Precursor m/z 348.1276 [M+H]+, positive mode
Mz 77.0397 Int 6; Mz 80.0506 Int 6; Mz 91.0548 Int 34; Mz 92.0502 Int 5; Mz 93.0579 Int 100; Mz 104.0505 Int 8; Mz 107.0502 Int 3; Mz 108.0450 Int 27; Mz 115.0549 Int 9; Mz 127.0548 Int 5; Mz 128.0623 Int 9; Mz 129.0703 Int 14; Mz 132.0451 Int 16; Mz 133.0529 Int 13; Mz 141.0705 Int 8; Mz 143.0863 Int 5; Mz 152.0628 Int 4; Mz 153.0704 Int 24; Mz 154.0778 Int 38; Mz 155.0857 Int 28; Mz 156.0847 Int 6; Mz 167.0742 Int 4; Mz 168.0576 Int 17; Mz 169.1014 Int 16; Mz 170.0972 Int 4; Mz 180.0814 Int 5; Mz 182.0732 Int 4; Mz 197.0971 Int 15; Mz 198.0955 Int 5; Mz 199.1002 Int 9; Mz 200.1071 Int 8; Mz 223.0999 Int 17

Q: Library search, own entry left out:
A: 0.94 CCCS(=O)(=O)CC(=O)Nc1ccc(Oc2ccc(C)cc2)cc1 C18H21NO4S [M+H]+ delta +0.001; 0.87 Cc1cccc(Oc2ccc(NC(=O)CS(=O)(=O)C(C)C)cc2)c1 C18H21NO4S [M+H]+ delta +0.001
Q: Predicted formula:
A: C18H21NO4S
Q: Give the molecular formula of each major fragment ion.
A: 154.0778 C12H10+; 93.0579 C6H7N+; 91.0548 C7H7+
Q: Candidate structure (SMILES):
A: CCCS(=O)(=O)CC(=O)Nc1ccc(Oc2cccc(C)c2)cc1
Q: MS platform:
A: Bruker timsTOF Pro 2
Q: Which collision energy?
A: 60 eV
Q: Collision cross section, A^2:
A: 191.8
